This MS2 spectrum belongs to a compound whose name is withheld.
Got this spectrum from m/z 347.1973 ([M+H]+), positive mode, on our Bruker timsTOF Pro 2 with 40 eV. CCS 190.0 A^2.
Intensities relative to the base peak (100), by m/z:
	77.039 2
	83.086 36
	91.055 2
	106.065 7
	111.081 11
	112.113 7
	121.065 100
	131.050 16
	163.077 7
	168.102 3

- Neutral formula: C19H26N2O4
- Propose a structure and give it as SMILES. COC(=O)CC(NC(=O)CNC(=O)C1CCCCC1)c1ccccc1
